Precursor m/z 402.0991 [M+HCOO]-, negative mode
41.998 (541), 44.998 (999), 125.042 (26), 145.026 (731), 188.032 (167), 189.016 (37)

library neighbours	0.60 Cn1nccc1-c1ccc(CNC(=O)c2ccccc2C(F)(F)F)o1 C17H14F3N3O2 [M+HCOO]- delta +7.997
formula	C17H18F3NO2S
precursor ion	C18H19F3NO4S-
rdbe	8
groups	amide; alcohol; benzene ring; thiophene; trifluoromethyl
smiles	O=C(NCCC(CCO)c1ccsc1)c1cccc(C(F)(F)F)c1
instrument	Orbitrap ID-X
collision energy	NCE 60
